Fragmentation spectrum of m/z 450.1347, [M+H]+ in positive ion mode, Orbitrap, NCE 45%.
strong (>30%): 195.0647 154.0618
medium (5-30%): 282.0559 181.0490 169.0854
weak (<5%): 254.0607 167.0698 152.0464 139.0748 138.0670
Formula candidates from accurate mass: C25H20FNO6 (-0.1 ppm), C18H26ClFN3O5P (-1.9 ppm), C13H29ClN5O6PS (+2.1 ppm), C19H21FN5O5P (+2.2 ppm), C12H24F5N3O7S (+4.3 ppm); 119 CHNOPSFCl formulas within 5 ppm
Determine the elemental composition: C25H20FNO6
Major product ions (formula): 282.0559 C16H9FNO3+; 195.0647 C10H11O4+; 181.0490 C9H9O4+; 169.0854 C9H13O3+; 154.0618 C8H10O3+
Count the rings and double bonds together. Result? 16
Structural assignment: COc1cc(C(=O)Nc2ccc3oc(-c4ccccc4F)cc(=O)c3c2)cc(OC)c1OC
